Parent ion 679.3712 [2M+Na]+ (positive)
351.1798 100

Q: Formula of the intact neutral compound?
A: C18H24N4O2
Q: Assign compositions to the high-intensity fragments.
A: 351.1798 C18H24N4NaO2+
Q: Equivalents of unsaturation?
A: 9
Q: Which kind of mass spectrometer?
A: Bruker timsTOF Pro 2
Q: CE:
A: 20 eV
Q: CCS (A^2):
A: 259.7
